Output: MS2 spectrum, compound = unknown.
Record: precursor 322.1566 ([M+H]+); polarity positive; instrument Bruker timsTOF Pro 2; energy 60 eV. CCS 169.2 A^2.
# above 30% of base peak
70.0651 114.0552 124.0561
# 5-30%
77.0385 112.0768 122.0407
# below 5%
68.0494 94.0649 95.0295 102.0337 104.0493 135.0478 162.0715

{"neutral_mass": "321.1489", "precursor_ion": "C16H21FN3O3+", "fragments": "124.0561 C7H7FN+, 122.0407 C7H5FN+, 114.0552 C5H8NO2+, 112.0768 C6H10NO+, 104.0493 C7H6N+, 95.0295 C6H4F+, 77.0385 C6H5+, 70.0651 C4H8N+", "formula": "C16H20FN3O3", "rdbe": "8", "smiles": "CN(CCN1CCOC1=O)C1CCN(c2ccccc2F)C1=O"}
